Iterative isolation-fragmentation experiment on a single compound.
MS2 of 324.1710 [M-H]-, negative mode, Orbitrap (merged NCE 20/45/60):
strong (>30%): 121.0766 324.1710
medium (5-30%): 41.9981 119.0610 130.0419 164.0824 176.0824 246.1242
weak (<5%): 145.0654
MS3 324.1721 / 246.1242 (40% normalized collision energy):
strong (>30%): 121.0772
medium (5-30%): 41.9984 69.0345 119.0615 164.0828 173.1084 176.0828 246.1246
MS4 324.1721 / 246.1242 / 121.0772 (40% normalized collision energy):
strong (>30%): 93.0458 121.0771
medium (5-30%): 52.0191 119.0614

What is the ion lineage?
C19H22N3O2-, minus C6H6 gives C13H16N3O2-, minus C6H7NO2 gives C7H9N2-
formula: C19H23N3O2
smiles: C(NC(=O)c1n[nH]c2c1CCCC2)C1(C(O)c2ccccc2)CC1
